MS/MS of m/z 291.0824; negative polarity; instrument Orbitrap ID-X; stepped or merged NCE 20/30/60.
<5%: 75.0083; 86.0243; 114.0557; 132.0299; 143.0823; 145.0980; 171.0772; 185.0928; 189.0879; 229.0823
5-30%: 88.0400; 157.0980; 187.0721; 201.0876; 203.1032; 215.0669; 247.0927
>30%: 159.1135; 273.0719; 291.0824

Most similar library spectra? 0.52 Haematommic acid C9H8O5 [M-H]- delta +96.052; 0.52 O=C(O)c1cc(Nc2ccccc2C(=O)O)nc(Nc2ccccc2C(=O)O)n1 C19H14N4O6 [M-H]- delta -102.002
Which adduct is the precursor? [M-H]-
Formula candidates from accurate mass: C13H21ClO3S (-1.1 ppm), C9H19F3N2OS2 (+2.0 ppm), C8H18F2N2O5S (-2.6 ppm), C10H16N2O8 (-3.4 ppm); 24 CHNOPSFCl formulas within 5 ppm
Q: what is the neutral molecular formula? C10H16N2O8
Exercise: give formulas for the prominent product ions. 273.0719 C10H13N2O7-, 247.0927 C9H15N2O6-, 215.0669 C8H11N2O5-, 203.1032 C8H15N2O4-, 201.0876 C8H13N2O4-, 159.1135 C7H15N2O2-, 157.0980 C7H13N2O2-, 88.0400 C3H6NO2-
Chemical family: Carboxylic acids and derivatives / Tetracarboxylic acids and derivatives
What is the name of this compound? EDTA
Output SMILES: O=C(O)CN(CCN(CC(=O)O)CC(=O)O)CC(=O)O
Taxa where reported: Perilla frutescens, Microcystis aeruginosa
